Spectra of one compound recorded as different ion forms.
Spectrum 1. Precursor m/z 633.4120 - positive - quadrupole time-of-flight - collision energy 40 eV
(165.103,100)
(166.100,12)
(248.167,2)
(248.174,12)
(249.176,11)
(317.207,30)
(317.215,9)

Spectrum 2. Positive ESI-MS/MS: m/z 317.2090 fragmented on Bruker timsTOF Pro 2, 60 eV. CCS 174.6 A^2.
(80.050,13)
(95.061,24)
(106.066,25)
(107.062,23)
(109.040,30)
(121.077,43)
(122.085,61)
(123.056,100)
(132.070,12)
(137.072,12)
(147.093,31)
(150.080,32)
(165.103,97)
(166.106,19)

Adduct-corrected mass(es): 316.2024 from 633.4120 as [2M+H]+, 316.2017 from 317.2090 as [M+H]+.
Formula	C16H24N6O
Fragments	from the [M+H]+ precursor, 165.103 C9H13N2O+; 147.093 C9H11N2+; 122.085 C7H10N2+; 121.077 C7H9N2+; 109.040 C5H5N2O+
Smiles	C1CCC(n2ccnn2)CN1C(=O)c1cn(C)nc1C(C)(C)C
